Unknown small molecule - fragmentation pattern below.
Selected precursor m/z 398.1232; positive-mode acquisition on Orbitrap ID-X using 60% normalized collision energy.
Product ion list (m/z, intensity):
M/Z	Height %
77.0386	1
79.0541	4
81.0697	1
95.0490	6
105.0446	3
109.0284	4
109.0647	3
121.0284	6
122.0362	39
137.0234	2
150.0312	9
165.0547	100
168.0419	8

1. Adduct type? [M+H]+
2. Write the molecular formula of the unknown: C21H19NO7
3. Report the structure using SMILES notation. COc1cccc(C(=O)OCc2cc(-c3ccc4c(c3)OCCO4)on2)c1OC
